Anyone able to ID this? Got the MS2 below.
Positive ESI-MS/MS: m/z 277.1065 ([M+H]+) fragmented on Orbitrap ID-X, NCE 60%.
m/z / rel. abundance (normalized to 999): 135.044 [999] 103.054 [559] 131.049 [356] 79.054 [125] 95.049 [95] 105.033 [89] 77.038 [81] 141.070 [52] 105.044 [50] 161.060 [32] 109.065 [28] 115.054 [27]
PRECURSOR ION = C15H17O5+
FRAGMENTS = 135.044 C8H7O2+, 131.049 C9H7O+, 103.054 C8H7+, 95.049 C6H7O+, 79.054 C6H7+
DIAGNOSTIC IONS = 135.044 = methylenedioxybenzyl or methoxybenzoyl, 77.038 = phenyl
FORMULA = C15H16O5
RDBE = 8
CLASS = Phenylpropanoids and polyketides > Kavalactones
NP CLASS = Shikimates and Phenylpropanoids / Styrylpyrones
GROUPS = lactone, methoxy, benzene ring
SMILES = COC1=CC(=O)OC(CCc2ccc3c(c2)OCO3)C1
NAME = Dihydromethysticin
